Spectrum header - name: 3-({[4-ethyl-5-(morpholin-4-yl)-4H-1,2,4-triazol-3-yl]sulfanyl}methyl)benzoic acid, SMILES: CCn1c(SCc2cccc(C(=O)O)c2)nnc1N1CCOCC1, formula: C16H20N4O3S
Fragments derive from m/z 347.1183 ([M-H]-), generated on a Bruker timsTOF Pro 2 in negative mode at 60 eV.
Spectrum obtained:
(184.042;100)
(156.047;84)
(155.039;70) = C5H7N4S-
(181.109;63) = C8H13N4O-
(213.079;51)
(90.048;49) = C7H6-
(112.052;47)
(168.046;40)
(213.084;18) = C8H13N4OS-
(67.031;13)
(143.014;10)
(169.063;6)
